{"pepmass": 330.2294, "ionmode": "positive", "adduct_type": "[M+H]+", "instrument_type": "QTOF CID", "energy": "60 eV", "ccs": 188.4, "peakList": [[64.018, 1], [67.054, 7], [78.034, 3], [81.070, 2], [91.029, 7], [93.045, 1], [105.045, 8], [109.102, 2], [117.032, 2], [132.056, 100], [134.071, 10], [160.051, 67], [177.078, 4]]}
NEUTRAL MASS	329.2216
FRAGMENTS	160.051 C8H6N3O+; 134.071 C7H8N3+; 132.056 C7H6N3+
FORMULA	C18H27N5O
RDBE	8
SMILES	C(=O)(NCC(C1CCCCC1)N(C)C)c1cnc2c(c1)ncn2C
